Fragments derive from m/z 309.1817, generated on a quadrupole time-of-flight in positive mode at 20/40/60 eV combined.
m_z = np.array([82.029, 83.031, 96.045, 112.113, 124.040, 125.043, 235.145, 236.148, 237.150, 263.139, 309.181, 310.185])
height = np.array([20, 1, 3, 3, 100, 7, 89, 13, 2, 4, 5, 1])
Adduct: [M+H]+
Formula: C16H24N2O4
Fragments: 263.139 C14H19N2O3+, 235.145 C13H19N2O2+, 124.040 C6H6NO2+, 112.113 C7H14N+, 82.029 C4H4NO+
Smiles: CCCC1(C(=O)OCC)CCCN1C(=O)c1nc(C)oc1C
